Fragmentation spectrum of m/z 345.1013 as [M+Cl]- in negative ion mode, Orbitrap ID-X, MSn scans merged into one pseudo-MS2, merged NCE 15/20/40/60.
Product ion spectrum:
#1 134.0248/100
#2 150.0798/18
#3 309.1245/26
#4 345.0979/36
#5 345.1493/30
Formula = C18H18N2O3
Groups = amide, benzene ring
Smiles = Cc1cc(C)cc(NC(=O)CCn2c(=O)oc3ccccc32)c1
